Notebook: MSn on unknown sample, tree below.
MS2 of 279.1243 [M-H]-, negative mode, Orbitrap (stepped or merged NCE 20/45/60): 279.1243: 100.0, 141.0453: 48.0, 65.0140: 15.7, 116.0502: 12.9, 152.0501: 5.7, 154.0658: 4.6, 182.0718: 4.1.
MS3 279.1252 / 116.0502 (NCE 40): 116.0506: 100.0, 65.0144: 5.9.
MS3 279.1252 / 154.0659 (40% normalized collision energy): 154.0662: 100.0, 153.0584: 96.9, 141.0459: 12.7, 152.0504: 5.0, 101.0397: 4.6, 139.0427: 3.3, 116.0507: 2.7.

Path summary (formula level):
C16H15N4O-, minus C8H9N3O gives C8H6N-
Question: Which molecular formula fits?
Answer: C16H16N4O
Question: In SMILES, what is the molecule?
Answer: O=C(NCC1CC1)c1cc(-c2c[nH]c3ccccc23)n[nH]1
